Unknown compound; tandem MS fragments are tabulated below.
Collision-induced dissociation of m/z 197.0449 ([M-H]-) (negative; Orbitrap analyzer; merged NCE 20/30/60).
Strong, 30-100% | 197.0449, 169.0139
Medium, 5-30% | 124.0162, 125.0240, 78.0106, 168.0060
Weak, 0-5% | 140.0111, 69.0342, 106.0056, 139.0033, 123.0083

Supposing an [M-H]- ion, M works out to 197.0449 + 1.0073 = 198.0522 Da.
Against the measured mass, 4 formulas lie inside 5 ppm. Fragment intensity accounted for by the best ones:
C7H12F2O2S -2.2 ppm, 89%
C9H10O5 -3.3 ppm, 100%
C5H6F4N4 -3.4 ppm, 33%
C10H11FOS +3.6 ppm, 11%
The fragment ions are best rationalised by C9H10O5 (delta -3.3 ppm, RDBE 5).
Fragments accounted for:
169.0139 C7H5O5-, loss of ethylene (C2H4); gallate
168.0060 C7H4O5-, loss of C2H5
140.0111 C6H4O4-, loss of C3H5O
125.0240 C6H5O3-, loss of C3H4O2
124.0162 C6H4O3-, loss of C3H5O2
78.0106 C5H2O-, loss of C4H7O4
Structural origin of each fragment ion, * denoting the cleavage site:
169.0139 *OC(=O)c1cc(O)c(O)c(O)c1
168.0060 *OC(=O)c1cc(O)c(O)c(O)c1
125.0240 *c1cc(O)c(O)c(O)c1
124.0162 *c1cc(O)c(O)c(O)c1
In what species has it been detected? Terminalia chebula, Haematoxylum campechianum, Toona sinensis and others
Identification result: Ethyl gallate (C9H10O5) with SMILES CCOC(=O)c1cc(O)c(O)c(O)c1.
